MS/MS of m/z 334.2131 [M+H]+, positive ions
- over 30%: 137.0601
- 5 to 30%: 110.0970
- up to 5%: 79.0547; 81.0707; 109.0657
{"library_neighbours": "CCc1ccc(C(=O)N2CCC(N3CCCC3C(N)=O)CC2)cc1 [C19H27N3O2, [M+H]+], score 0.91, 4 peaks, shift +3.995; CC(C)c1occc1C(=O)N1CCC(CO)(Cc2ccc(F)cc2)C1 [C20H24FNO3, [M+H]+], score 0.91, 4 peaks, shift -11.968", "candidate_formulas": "C11H27N9OS (-0.3 ppm), C18H27N3O3 (+1.7 ppm), C13H25F2N7O (-9.1 ppm), C15H28F5NO (-9.8 ppm); 18 CHNOPSFCl formulas within 10 ppm", "formula": "C18H27N3O3", "name": "1-{1-[2-(propan-2-yl)furan-3-carbonyl]piperidin-4-yl}pyrrolidine-2-carboxamide", "smiles": "CC(C)c1occc1C(=O)N1CCC(N2CCCC2C(N)=O)CC1", "instrument": "Bruker timsTOF Pro 2", "collision_energy": "40 eV", "ccs": "249.2"}
